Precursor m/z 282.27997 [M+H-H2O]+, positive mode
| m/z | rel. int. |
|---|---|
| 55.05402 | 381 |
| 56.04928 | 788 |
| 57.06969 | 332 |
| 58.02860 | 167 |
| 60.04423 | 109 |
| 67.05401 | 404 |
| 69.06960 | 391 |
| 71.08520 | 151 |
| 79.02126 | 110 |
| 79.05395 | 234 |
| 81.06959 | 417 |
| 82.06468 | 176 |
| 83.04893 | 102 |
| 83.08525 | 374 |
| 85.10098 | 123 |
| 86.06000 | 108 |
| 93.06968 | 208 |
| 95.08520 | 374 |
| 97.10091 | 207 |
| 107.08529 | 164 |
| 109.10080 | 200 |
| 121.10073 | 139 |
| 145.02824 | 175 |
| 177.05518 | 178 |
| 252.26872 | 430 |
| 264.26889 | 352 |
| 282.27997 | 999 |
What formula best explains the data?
C18H37NO2
Identify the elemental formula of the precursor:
C18H36NO+
Parent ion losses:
CH2O (formaldehyde) to 252.26872
RDB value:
1
Pathway, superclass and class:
Fatty acids / Sphingolipids / Sphingoid bases
Which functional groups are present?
alcohol, primary amine, long alkyl chain
Putative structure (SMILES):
CCCCCCCCCCCCCC=CC(O)C(N)CO
Identified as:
sphingosine
MS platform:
Orbitrap ID-X
CE:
NCE 30
